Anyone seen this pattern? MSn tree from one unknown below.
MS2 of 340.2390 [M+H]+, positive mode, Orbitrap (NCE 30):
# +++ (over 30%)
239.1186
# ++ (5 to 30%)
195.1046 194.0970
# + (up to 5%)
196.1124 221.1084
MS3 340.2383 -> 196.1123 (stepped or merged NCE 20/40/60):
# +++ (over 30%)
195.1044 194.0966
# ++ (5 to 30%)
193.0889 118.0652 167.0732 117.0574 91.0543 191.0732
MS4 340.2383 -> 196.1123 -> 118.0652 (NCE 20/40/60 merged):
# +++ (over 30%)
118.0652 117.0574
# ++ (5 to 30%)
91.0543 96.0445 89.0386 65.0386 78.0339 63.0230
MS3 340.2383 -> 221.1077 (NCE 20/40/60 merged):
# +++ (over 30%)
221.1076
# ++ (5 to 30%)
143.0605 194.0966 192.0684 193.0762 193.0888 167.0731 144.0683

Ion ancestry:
C21H30N3O+ -(C7H16N2O)-> C14H14N+ -(C6H6)-> C8H8N+
C21H30N3O+ -(C6H17NO)-> C15H13N2+
FORMULA	C21H29N3O
CLASS	Pyridines and derivatives / Pheniramines
SMILES	c1cccc(C(CCN(C(C)C)C(C)C)(C(N)=O)c2ccccn2)c1
NAME	disopyramide
